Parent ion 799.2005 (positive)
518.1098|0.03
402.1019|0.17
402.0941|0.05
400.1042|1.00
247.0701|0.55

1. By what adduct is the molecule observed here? [2M+H]+
2. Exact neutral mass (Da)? 399.0961
3. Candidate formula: C18H17ClF3N3O2
4. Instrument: Bruker timsTOF Pro 2
5. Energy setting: stepped 20/40/60 eV
6. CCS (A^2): 272.1
